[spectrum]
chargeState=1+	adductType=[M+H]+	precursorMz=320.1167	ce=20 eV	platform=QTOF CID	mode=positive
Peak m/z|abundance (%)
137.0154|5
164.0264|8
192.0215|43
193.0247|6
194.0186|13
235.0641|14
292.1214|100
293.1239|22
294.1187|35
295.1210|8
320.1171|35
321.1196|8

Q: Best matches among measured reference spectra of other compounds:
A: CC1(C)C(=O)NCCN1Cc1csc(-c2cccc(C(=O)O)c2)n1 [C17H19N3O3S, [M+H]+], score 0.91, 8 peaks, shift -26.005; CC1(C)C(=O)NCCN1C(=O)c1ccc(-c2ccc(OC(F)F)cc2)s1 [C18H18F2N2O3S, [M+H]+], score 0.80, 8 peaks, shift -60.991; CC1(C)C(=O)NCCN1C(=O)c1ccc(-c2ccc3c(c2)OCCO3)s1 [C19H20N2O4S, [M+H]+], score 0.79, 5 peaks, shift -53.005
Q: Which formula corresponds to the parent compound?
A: C16H18ClN3O2
Q: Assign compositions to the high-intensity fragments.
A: 292.1214 C15H19ClN3O+, 235.0641 C12H12ClN2O+, 192.0215 C10H7ClNO+, 164.0264 C9H7ClN+
Q: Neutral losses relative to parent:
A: CO (carbon monoxide) to 292.1214
Q: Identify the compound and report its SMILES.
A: CC1(C)C(=O)NCCN1Cc1coc(-c2cccc(Cl)c2)n1
